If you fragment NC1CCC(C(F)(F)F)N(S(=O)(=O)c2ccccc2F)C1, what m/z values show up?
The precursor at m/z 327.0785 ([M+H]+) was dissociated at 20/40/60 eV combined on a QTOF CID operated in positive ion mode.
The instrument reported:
74.0156 72 C6H2+
75.0234 179 C6H3+
83.0297 31
95.0300 999
111.0250 84
123.0360 106
158.9920 705 C6H4FO2S+
160.9871 40
188.0183 23 C7H7FNO2S+
310.0524 669 C12H12F4NO2S+
312.0501 50
327.0793 57 C12H15F4N2O2S+
